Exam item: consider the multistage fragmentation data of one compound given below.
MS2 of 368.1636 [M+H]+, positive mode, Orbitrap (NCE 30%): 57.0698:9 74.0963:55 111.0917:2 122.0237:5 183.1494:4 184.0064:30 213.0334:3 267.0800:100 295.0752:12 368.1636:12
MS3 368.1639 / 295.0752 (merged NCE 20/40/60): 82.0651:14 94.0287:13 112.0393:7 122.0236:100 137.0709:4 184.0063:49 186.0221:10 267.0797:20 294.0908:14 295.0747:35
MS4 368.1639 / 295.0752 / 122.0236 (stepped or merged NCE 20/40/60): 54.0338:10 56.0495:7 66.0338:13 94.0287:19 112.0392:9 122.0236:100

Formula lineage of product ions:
C17H26N3O4S+, minus C4H11N gives C13H15N2O4S+
Neutral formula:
C17H25N3O4S
Report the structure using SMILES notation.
CC(C)CNC(=O)C1CCN(C(=O)c2ccc(S(C)(=O)=O)nc2)CC1
